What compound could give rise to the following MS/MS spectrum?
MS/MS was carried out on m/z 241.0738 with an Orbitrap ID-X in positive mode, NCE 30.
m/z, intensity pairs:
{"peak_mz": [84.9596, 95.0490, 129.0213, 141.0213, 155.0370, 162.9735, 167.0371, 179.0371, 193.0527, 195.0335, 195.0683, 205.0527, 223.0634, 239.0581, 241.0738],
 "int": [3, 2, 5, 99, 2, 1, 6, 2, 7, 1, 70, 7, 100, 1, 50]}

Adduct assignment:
[M+H]+
From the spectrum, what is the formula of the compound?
C11H13ClN2O2
Inferred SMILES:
O=C(O)C1CCN(c2ccc(Cl)cn2)CC1
